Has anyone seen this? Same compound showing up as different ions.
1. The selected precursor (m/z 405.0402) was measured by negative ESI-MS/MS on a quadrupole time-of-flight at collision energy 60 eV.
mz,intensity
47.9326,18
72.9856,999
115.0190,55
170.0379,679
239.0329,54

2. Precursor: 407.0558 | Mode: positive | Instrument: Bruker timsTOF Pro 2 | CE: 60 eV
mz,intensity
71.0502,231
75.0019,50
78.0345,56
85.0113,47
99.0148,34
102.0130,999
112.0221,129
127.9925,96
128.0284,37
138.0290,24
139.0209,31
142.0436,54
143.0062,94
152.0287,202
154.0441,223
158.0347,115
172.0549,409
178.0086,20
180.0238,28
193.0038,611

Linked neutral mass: 406.0475 from 405.0402 as [M-H]-; 406.0485 from 407.0558 as [M+H]+
FORMULA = C15H14ClF3N4O2S
FRAGMENTS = from the [M-H]- precursor, 170.0379 C8H9ClNO-
SMILES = O=C(NCc1ccc(Cl)c(C(F)(F)F)c1)Nc1nnc(C2CCCO2)s1
